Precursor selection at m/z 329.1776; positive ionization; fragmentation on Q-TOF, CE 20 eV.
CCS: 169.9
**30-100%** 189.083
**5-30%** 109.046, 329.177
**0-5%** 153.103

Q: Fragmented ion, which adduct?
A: [M+H]+
Q: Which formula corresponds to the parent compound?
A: C18H21FN4O
Q: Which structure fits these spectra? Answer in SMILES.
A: O=C(NC1CN(Cc2cnn(Cc3ccc(F)cc3)c2)C1)C1CC1
